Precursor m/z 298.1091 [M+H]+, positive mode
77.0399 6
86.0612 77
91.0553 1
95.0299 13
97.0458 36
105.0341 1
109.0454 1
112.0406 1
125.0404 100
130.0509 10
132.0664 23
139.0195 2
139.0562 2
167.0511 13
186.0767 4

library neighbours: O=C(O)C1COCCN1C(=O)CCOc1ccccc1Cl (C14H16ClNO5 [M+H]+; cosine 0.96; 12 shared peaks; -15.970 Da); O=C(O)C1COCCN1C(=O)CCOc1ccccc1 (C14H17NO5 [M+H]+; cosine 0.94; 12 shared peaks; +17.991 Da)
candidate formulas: C18H11N5 (+1.3 ppm), C14H16FNO5 (+1.9 ppm), C10H15N7O2S (+3.5 ppm), C9H17ClF5N3 (-4.4 ppm), C12H16ClN5O2 (+8.7 ppm); 30 CHNOPSFCl formulas within 10 ppm
formula: C14H16FNO5
precursor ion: C14H17FNO5+
fragments: 167.0511 C9H8FO2+, 132.0664 C5H10NO3+, 130.0509 C5H8NO3+, 125.0404 C7H6FO+, 97.0458 C6H6F+, 95.0299 C6H4F+, 86.0612 C4H8NO+
smiles: O=C(O)C1COCCN1C(=O)CCOc1ccccc1F
instrument: Bruker timsTOF Pro 2
collision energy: 40 eV
ccs: 165.1
